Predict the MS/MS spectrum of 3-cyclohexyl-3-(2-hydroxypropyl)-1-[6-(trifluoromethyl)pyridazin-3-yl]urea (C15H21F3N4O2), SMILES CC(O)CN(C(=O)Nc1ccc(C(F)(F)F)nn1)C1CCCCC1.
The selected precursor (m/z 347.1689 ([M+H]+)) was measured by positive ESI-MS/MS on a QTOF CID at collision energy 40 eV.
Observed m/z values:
+++, 30-100%: 102.0554 [C4H8NO2+], 164.0439 [C5H5F3N3+], 190.0231 [C6H3F3N3O+]
++, 5-30%: 83.0862 [C6H11+], 84.0450 [C4H6NO+], 116.0312, 144.0377, 158.1549 [C9H20NO+], 184.1343 [C10H18NO2+]
+, 0-5%: 76.0760 [C3H10NO+], 142.0114, 170.0169
CCS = 180.9
